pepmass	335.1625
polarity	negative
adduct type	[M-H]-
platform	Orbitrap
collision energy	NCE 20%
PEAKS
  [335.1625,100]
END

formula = C18H20N6O
